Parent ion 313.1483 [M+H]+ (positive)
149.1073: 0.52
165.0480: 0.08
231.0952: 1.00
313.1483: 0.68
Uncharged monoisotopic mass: 312.1409
Formulas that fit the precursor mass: C17H20N4S (+0.5 ppm), C14H21FN4OS (-3.2 ppm), C8H21ClN8O3 (-4.8 ppm); 16 CHNOPSFCl formulas within 5 ppm
Identify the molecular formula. C17H20N4S
2D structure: Cc1cccc2sc(N3CCCCC3c3cnn(C)c3)nc12
Instrument: Orbitrap ID-X
CE: NCE 20
